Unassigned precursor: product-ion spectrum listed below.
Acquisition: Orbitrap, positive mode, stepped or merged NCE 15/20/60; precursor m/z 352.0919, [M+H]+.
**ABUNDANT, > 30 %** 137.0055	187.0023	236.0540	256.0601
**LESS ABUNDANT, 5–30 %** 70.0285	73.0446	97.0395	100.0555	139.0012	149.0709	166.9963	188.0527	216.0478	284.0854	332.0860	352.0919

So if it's [M+H]+, the molecule itself is 352.0919 - 1.0073 = 351.0846 Da.
53 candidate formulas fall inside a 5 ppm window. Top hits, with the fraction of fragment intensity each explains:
C11H16ClF2N7S +0.5 ppm, 92%
C11H10FN9O4 +1.8 ppm, 80%
C16H15F2N3O2S -1.9 ppm, 100%
C9H12F3N9OS +2.5 ppm, 94%
The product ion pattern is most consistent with C16H15F2N3O2S (mass error -1.9 ppm, RDBE 10).
Given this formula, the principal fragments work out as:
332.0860 C16H15FN3O2S+, loss of hydrogen fluoride (FH)
256.0601 C12H12F2NOS+, loss of C4H4N2O
236.0540 C12H11FNOS+, loss of C4H5FN2O
216.0478 C12H10NOS+, loss of C4H6F2N2O
188.0527 C11H10NS+, loss of C5H6F2N2O2
187.0023 C8H5F2OS+, loss of C8H11N3O
166.9963 C8H4FOS+, loss of C8H12FN3O
137.0055 C7H5OS+, loss of C9H11F2N3O
97.0395 C4H5N2O+, loss of C12H11F2NOS
Here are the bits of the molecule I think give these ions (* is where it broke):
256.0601 *C1CCN(C(=O)c2ccccc2SC(F)F)C1
187.0023 *C(=O)c1ccccc1SC(F)F
137.0055 *Sc1ccccc1C(*)=O
97.0395 *Oc1ccncn1
The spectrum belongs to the C16H15F2N3O2S compound O=C(c1ccccc1SC(F)F)N1CCC(Oc2ccncn2)C1.
